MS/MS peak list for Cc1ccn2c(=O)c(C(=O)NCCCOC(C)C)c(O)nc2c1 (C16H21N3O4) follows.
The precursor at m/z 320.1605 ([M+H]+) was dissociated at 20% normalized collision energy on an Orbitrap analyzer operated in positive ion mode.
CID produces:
 m/z (Th) Rel. Int.       ion
=============================
 320.1608       702 C16H22N3O4+
 278.1141        26 C13H16N3O4+
 260.1033       130 C13H14N3O3+
 221.0560       772
 203.0454       999 C10H7N2O3+
 118.1226       142  C6H16NO+
